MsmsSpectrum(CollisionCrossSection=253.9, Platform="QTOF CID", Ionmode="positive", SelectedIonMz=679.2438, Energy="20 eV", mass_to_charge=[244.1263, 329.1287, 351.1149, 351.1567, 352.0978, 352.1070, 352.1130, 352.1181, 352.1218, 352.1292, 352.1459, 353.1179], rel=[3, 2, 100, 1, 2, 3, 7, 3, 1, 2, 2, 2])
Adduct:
[2M+Na]+
Monoisotopic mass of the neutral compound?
328.1257
Chemical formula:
C15H21FN2O3S
